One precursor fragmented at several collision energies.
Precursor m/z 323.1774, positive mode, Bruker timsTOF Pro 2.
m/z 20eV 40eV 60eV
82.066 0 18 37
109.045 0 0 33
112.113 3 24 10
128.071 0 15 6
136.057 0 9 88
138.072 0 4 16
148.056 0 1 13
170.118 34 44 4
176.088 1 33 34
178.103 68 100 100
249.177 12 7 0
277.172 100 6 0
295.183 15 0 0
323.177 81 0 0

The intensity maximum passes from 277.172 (C16H22FN2O+) at low energy to 178.103 (C11H13FN+) at high energy.
Question: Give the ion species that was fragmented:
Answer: [M+H]+
Question: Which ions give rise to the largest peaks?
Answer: 295.183 C16H24FN2O2+; 277.172 C16H22FN2O+; 249.177 C15H22FN2+; 178.103 C11H13FN+; 176.088 C11H11FN+; 170.118 C9H16NO2+; 148.056 C9H7FN+; 138.072 C8H9FN+
Question: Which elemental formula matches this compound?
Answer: C17H23FN2O3
Question: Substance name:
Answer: 2-{[1-(2-fluoro-5-methylphenyl)-2-oxopiperidin-3-yl](propyl)amino}acetic acid
Question: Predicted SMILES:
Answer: CCCN(CC(=O)O)C1CCCN(c2cc(C)ccc2F)C1=O
